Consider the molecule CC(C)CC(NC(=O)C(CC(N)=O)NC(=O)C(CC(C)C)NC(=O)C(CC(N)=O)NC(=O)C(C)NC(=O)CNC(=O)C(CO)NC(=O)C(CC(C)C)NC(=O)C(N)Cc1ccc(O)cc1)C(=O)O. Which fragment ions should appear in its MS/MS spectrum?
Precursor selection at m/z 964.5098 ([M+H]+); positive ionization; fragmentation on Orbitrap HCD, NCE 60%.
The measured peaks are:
ms2 = [
    (70.0284,13),
    (86.0960,54,"C5H12N+"),
    (87.0548,13),
    (91.0538,23,"C7H7+"),
    (119.0487,10,"C8H7O+"),
    (136.0752,100,"C8H10NO+"),
    (145.0604,21),
    (204.1382,15)
]
